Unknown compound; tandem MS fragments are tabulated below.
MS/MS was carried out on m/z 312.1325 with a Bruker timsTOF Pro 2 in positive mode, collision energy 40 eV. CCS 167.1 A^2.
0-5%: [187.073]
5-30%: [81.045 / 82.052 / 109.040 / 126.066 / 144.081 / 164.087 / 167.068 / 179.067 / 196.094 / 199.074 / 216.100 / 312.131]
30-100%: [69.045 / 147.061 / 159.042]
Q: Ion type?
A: [M+H]+
Q: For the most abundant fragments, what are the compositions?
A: 159.042 C8H6F3+, 147.061 C10H8F+, 69.045 C3H5N2+
Q: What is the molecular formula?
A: C15H16F3N3O
Q: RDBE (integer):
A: 8
Q: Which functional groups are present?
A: amide; benzene ring; imidazole; trifluoromethyl
Q: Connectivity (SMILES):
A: CC(Cc1ccccc1C(F)(F)F)NC(=O)Cn1ccnc1
